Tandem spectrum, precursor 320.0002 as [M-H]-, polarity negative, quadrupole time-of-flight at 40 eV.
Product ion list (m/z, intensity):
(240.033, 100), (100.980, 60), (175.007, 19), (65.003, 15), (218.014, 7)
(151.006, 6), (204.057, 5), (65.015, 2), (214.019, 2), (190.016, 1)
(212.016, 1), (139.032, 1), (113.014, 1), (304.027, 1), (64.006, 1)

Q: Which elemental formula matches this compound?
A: C14H9Cl2N3O2
Q: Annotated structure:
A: O=C(Nc1ccnn1-c1ccc(Cl)cc1)c1ccoc1Cl
Q: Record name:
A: 2-chloro-N-[1-(4-chlorophenyl)-1H-pyrazol-5-yl]furan-3-carboxamide
